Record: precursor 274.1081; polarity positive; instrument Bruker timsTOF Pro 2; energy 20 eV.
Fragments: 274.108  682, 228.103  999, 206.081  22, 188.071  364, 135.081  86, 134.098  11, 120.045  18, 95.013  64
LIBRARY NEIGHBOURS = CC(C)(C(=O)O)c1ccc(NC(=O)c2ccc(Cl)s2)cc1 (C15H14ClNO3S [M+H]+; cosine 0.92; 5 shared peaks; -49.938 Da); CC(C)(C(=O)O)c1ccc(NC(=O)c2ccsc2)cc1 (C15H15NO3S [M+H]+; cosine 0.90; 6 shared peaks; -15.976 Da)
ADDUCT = [M+H]+
FORMULA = C15H15NO4
SMILES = CC(C)(C(=O)O)c1ccc(NC(=O)c2ccoc2)cc1
NAME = 2-[4-(furan-3-amido)phenyl]-2-methylpropanoic acid
